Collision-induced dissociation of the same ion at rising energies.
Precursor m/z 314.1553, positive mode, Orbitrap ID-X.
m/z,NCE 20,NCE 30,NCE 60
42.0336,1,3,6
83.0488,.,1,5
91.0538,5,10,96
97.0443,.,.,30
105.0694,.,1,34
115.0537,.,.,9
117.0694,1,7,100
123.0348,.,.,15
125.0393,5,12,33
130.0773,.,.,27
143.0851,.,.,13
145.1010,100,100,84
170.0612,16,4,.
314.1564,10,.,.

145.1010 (C11H13+) dominates at low energy and 117.0694 (C9H9+) at high energy.
What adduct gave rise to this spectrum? [M+H-H2O]+
Formula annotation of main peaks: 170.0612 C8H9FNO2+, 145.1010 C11H13+, 143.0851 C11H11+, 130.0773 C10H10+, 125.0393 C7H6FO+, 117.0694 C9H9+, 105.0694 C8H9+, 97.0443 C6H6F+
Molecular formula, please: C19H22FNO3
Proposed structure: CC(O)(CCc1ccccc1)CNC(=O)COc1ccc(F)cc1
